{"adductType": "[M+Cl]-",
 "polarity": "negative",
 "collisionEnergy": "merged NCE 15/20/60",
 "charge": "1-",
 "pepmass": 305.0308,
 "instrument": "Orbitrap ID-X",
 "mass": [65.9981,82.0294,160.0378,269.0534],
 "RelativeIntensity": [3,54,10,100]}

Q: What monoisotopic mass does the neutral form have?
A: 270.0616
Q: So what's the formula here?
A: C12H9F3N2O2
Q: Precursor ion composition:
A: C12H9ClF3N2O2-
Q: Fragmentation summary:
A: 269.0534 C12H8F3N2O2-, 160.0378 C7H5F3N-, 82.0294 C4H4NO-, 65.9981 C3NO-
Q: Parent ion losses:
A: ClH (hydrogen chloride) to 269.0534
Q: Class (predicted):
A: Benzene and substituted derivatives / Anilides
Q: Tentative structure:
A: Cc1oncc1C(=O)Nc1ccc(C(F)(F)F)cc1
Q: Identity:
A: leflunomide
